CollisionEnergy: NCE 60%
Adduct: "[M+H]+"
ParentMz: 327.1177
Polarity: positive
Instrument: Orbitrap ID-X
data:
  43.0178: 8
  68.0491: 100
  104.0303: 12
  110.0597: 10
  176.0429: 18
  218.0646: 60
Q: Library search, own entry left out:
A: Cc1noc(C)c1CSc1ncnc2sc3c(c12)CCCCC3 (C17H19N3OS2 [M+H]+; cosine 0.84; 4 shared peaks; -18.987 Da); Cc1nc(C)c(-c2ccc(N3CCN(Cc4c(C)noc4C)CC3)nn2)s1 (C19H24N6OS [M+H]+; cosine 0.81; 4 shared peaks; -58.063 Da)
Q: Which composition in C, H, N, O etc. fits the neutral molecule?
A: C13H13F3N6O
Q: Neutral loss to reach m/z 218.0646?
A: C6H7NO
Q: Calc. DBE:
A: 9
Q: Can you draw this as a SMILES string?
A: Cc1noc(C)c1CN(C)c1cc(C(F)(F)F)nc2ncnn12
